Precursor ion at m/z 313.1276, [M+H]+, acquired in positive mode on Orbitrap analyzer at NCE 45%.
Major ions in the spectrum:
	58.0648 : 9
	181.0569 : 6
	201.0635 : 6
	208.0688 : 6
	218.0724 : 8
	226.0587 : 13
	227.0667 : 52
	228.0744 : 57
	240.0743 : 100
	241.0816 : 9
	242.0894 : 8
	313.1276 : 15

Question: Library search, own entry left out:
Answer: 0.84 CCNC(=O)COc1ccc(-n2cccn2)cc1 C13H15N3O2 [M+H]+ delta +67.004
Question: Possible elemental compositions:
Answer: C14H15F3N4O (+1.7 ppm), C11H25ClN4S2 (-1.9 ppm), C12H12N10O (+2.5 ppm), C14H23F3S2 (+3.2 ppm); 20 CHNOPSFCl formulas within 5 ppm
Question: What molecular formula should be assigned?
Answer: C14H15F3N4O
Question: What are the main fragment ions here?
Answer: 242.0894 C11H11F3N3+; 240.0743 C11H9F3N3+; 228.0744 C10H9F3N3+; 226.0587 C10H7F3N3+; 58.0648 C3H8N+
Question: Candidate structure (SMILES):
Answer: CCNC(=O)CN(C)c1nc(C(F)(F)F)nc2ccccc12
